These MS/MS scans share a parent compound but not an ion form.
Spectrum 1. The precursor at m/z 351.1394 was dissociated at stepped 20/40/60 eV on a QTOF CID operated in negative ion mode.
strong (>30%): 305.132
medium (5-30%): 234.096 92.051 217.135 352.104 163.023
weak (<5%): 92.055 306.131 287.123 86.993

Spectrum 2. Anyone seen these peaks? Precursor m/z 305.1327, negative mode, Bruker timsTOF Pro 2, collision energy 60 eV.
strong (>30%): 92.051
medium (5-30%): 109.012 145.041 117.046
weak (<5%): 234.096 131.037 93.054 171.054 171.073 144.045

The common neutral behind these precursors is 306.1412 from 351.1394 as [M+HCOO]-, 306.1400 from 305.1327 as [M-H]-.
{"formula": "C16H22N2O2S", "fragments": "from the [M-H]- precursor, 109.012 C6H5S-; 92.051 C6H6N-", "smiles": "CC(Sc1ccccc1C(=O)NCCC1(C)CC1)C(N)=O"}
